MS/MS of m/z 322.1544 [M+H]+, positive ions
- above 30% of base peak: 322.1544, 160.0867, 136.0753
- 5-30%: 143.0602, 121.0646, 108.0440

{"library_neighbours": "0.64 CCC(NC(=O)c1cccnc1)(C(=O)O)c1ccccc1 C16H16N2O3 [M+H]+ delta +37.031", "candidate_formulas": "C16H23ClF3N (0.0 ppm), C19H19N3O2 (-1.9 ppm), C12H24FN5S2 (+4.4 ppm); 18 CHNOPSFCl formulas within 5 ppm", "formula": "C19H19N3O2", "fragments": "160.0867 C9H10N3+; 143.0602 C9H7N2+; 136.0753 C8H10NO+", "diagnostic_ions": "121.0646 = methoxybenzyl", "groups": "amide; methoxy; benzene ring; indole", "smiles": "COc1ccc(CCC(=O)NN=Cc2c[nH]c3ccccc23)cc1", "instrument": "Orbitrap ID-X", "collision_energy": "20% (normalized)"}
